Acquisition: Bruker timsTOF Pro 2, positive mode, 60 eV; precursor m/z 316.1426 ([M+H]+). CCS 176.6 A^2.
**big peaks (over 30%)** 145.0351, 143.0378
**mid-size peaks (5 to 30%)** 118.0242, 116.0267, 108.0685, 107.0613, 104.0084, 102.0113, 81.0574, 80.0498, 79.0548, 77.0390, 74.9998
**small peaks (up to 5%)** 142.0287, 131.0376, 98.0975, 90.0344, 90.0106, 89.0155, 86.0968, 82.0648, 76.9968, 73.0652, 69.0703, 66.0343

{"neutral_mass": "315.1350", "precursor_ion": "C14H23ClN3O3+", "fragments": "143.0378 C6H8ClN2+; 108.0685 C6H8N2+; 81.0574 C5H7N+; 80.0498 C5H6N+; 79.0548 C6H7+; 77.0390 C6H5+", "formula": "C14H22ClN3O3", "rdbe": "5", "groups": "ester; amide; methoxy; pyrazole; aryl chloride", "name": "methyl 2-[2-(4-chloro-3,5-dimethyl-1H-pyrazol-1-yl)acetamido]-3,3-dimethylbutanoate", "smiles": "COC(=O)C(NC(=O)Cn1nc(C)c(Cl)c1C)C(C)(C)C"}
